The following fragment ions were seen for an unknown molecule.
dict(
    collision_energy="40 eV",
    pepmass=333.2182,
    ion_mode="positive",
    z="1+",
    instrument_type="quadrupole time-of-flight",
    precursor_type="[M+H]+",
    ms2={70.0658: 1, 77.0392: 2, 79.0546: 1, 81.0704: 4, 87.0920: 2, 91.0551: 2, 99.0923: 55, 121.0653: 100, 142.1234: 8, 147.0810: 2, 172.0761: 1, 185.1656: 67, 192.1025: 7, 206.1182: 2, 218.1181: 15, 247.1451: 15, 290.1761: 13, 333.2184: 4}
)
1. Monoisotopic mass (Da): 332.2100
2. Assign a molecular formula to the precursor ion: C19H29N2O3+
3. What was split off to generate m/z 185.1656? C9H8O2
4. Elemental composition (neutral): C19H28N2O3
5. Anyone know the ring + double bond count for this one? 7
6. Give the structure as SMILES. COc1ccc(CC(=O)N2CCN(CCC3CCCO3)CC2)cc1
